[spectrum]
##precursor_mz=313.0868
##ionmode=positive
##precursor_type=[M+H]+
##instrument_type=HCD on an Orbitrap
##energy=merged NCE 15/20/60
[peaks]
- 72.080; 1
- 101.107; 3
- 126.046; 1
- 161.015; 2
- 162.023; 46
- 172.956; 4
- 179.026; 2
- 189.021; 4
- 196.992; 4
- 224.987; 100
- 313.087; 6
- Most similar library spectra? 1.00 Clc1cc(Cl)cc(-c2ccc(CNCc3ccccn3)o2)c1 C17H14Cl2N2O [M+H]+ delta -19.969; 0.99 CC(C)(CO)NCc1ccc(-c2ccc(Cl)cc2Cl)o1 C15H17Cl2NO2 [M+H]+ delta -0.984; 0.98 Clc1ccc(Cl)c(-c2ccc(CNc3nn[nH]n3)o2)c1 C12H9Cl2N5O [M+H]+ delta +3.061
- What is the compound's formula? C15H18Cl2N2O
- Equivalents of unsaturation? 7
- Structural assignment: c1(-c2cc(Cl)cc(Cl)c2)ccc(CNCCN(C)C)o1
